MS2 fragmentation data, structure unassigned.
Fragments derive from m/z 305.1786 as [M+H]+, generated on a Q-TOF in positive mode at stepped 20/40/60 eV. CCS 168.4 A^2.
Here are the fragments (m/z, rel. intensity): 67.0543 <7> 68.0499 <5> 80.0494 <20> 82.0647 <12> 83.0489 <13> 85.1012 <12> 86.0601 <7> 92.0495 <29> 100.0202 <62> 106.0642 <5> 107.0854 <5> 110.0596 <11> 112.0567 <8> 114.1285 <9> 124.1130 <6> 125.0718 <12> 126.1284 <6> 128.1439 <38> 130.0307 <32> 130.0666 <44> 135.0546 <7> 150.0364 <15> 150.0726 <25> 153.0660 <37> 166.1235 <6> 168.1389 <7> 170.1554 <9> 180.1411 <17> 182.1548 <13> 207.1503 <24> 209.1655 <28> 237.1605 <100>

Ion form [M+H]+; neutral M computed as 305.1786 - 1.0073 = 304.1713.
Candidates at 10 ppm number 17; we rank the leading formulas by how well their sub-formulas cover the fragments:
C13H22F2N4O2 +0.8 ppm, 99%
C14H26FN2O2P -0.9 ppm, 93%
C16H21FN4O +4.6 ppm, 78%
C13H25FN4OS -6.5 ppm, 66%
C9H18F2N10 +9.6 ppm, 64%
Note: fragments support C13H22F2N4O2 best. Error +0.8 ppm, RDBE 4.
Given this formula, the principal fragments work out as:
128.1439 C8H18N+, loss of C5H5F2N3O2
114.1285 C7H16N+, loss of C6H7F2N3O2
86.0601 C4H8NO+, loss of C9H15F2N3O
85.1012 C6H13+, loss of C7H10F2N4O2
67.0543 C5H7+, loss of C8H16F2N4O2
The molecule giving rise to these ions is CCC(CC)CN(CC)C(=O)c1cn(C(F)(F)CO)nn1 (C13H22F2N4O2).
